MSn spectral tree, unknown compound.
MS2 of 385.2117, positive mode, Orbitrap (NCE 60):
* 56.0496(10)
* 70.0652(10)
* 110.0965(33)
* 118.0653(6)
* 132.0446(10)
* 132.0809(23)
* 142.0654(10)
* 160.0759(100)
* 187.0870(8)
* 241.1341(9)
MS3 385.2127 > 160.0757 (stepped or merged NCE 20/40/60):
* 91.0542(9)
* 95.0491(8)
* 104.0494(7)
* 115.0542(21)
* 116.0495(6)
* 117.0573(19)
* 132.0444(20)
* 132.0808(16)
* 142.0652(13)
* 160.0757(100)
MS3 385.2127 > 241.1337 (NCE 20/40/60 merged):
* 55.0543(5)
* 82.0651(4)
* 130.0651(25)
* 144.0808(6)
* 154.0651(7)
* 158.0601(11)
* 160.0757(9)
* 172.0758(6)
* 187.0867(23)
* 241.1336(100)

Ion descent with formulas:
C22H29N2O4+ -(C12H19NO3)-> C10H10NO+
C22H29N2O4+ -(C7H12O3)-> C15H17N2O+
adduct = [M+H]+
formula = C22H28N2O4
class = Organoheterocyclic compounds / Indolizidines
smiles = CCC1CN2CCC3(C(=O)Nc4ccccc43)C2CC1C(=COC)C(=O)OC
reported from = Uncaria rhynchophylla, Uncaria tomentosa and others
